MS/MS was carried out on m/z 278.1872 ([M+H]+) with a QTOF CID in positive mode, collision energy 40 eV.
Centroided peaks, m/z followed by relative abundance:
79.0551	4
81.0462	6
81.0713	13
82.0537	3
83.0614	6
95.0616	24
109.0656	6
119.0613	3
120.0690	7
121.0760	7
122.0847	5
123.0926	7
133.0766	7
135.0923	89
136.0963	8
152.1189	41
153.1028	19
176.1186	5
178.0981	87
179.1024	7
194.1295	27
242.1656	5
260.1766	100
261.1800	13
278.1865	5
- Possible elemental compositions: C8H23N9S (+0.8 ppm), C15H23N3O2 (+3.2 ppm), C8H20FN9O (+8.8 ppm); 9 CHNOPSFCl formulas within 10 ppm
- Best-fit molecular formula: C15H23N3O2
- Give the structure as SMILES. O=C(CC1(O)CCCC1)NCC1CCc2nccn2C1
